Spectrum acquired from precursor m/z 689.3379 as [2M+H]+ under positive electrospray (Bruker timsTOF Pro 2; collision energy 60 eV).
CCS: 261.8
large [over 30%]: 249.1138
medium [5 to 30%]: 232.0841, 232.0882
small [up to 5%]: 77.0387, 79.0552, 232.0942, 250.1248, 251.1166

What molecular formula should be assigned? C18H21FN4O2. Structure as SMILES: CC(C)c1nc(C(=O)NC2C=CC(CO)C2)nn1-c1cccc(F)c1.
